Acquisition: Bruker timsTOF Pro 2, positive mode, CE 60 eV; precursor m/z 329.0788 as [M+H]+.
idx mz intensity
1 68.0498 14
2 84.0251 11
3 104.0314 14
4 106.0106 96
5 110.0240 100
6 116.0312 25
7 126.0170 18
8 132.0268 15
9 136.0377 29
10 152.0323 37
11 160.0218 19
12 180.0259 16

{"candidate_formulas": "C14H17FN2O2S2 (-0.1 ppm), C12H11F3N6S (-0.8 ppm), C11H15F3N2O4S (+3.2 ppm), C6H16ClF3N6O2S (+5.8 ppm), C12H14FN4O4P (-6.5 ppm); 94 CHNOPSFCl formulas within 10 ppm", "formula": "C11H15F3N2O4S", "precursor_ion": "C11H16F3N2O4S+", "fragments": "152.0323 C5H5F3NO+; 136.0377 C5H5F3N+; 106.0106 C3H2F2NO+", "smiles": "CCCN(CC(F)(F)F)C(=O)c1ccc(S(=O)(=O)NC)o1"}
